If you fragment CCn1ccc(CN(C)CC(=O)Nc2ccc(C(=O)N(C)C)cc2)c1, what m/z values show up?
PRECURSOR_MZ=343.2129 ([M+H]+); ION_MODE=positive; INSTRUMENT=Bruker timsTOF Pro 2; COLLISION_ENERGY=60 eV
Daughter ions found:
peak_mz: 108.081 | h: 100 | ion: C7H10N+
peak_mz: 93.058 | h: 11 | ion: C6H7N+
peak_mz: 80.050 | h: 35 | ion: C5H6N+
Ion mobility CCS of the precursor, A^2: 273.9
